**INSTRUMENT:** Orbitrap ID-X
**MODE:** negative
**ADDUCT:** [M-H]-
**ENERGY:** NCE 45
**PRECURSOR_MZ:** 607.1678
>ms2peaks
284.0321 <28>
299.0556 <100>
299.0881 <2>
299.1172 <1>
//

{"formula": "C28H32O15", "precursor_ion": "C28H31O15-", "class": "Phenylpropanoids and polyketides > Flavonoids", "np_class": "Shikimates and Phenylpropanoids > Flavonoids", "name": "Neodiosmin", "smiles": "COc1ccc(-c2cc(=O)c3c(O)cc(OC4OC(CO)C(O)C(O)C4OC4OC(C)C(O)C(O)C4O)cc3o2)cc1O", "main_genus": "Citrus"}
